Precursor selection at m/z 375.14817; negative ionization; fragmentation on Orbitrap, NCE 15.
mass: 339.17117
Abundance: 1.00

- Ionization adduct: [M+Cl]-
- Top-ranked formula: C20H24N2O3
- Formula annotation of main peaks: 339.17117 C20H23N2O3-
- SMILES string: N(C(=O)CC(NCc1ccccc1)C(=O)O)c1c(C)cccc1CC
